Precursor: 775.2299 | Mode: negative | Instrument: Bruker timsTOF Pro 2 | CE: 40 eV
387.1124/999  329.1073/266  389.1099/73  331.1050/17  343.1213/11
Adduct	[2M-H]-
Formula	C20H21ClN2O4
Smiles	c1(OCC(=O)O)cccc(C(=O)N2CCN(Cc3ccccc3Cl)CC2)c1
Name	2-(3-{4-[(2-chlorophenyl)methyl]piperazine-1-carbonyl}phenoxy)acetic acid
